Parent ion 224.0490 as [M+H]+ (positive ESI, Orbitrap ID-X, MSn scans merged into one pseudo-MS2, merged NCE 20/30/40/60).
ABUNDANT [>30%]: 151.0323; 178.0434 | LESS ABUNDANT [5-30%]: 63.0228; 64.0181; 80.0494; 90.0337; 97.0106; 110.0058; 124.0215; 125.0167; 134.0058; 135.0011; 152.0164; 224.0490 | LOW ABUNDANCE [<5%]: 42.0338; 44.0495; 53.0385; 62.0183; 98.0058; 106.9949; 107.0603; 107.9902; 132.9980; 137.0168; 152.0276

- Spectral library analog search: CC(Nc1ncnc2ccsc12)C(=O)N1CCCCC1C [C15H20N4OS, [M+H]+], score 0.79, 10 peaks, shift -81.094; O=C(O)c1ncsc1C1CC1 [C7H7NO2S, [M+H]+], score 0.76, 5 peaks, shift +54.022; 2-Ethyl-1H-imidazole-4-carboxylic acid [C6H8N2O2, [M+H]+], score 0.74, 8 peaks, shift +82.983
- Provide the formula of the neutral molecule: C9H9N3O2S
- Molecular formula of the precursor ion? C9H10N3O2S+
- Peak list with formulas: 178.0434 C8H8N3S+, 135.0011 C6H3N2S+, 44.0495 C2H6N+
- Can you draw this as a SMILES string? CC(Nc1ncnc2sccc12)C(=O)O
